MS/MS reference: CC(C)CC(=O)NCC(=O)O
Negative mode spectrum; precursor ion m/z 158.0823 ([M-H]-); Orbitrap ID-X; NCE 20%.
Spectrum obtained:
over 30% | 74.0243
5 to 30% | 114.0922; 158.0821
